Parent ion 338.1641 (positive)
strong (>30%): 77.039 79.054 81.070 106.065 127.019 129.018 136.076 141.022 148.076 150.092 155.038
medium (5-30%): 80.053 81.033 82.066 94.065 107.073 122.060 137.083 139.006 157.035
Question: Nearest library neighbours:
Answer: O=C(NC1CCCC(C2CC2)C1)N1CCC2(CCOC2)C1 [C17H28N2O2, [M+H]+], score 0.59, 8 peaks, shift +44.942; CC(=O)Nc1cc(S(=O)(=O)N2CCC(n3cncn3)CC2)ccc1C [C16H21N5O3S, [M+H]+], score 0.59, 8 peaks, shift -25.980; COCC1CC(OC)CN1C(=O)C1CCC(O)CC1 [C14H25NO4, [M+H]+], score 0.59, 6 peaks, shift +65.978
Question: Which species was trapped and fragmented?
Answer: [M+H]+
Question: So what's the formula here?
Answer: C17H24ClN3O2
Question: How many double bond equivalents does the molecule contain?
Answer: 7
Question: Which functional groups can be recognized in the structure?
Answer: amide, methoxy, pyridine, piperazine, aryl chloride
Question: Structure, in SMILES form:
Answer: C(=O)(N1CCN(c2ccncc2Cl)CC1)C1(CCOC)CCC1
Question: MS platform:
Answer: Bruker timsTOF Pro 2
Question: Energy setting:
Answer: 60 eV
Question: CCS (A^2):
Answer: 180.9
